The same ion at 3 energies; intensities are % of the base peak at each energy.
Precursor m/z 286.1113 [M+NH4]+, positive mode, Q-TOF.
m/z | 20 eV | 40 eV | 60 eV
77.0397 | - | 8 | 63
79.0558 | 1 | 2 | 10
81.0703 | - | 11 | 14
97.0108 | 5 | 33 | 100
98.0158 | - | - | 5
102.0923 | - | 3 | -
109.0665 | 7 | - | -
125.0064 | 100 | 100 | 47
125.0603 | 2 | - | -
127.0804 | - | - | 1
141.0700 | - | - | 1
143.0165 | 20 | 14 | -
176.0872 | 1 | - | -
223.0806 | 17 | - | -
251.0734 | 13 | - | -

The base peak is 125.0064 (C6H5OS+) when the collision energy is low and 97.0108 (C5H5S+) when it is high.
FRAGMENTS	251.0734 C13H15O3S+, 223.0806 C12H15O2S+, 143.0165 C6H7O2S+, 125.0064 C6H5OS+, 97.0108 C5H5S+, 81.0703 C6H9+, 77.0397 C6H5+
FORMULA	C13H16O4S
SMILES	O=C(O)C1(S(=O)(=O)c2ccccc2)CCCCC1
